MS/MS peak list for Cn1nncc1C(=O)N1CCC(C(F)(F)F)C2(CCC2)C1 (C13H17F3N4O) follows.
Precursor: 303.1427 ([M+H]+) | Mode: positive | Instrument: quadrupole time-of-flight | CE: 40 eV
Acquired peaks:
275.111 (100, C11H14F3N4O+), 303.143 (51, C13H18F3N4O+), 200.090 (8, C10H12F2NO+), 135.041 (8, C6H6F3+), 164.071 (7), 129.052 (7), 192.100 (6, C9H13F3N+), 192.066 (6), 122.099 (5), 201.092 (4), 149.058 (4, C7H8F3+), 200.086 (3), 85.046 (3), 194.082 (3), 115.034 (3, C6H5F2+), 178.082 (3, C8H11F3N+)
Ion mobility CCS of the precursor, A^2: 191.6
